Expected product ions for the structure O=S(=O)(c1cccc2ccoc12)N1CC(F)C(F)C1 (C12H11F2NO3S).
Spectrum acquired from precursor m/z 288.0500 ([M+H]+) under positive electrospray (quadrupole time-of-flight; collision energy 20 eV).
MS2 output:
288.0509:18 180.9961:100 117.0342:41 106.0471:11 89.0394:3
Ion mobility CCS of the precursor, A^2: 153.5
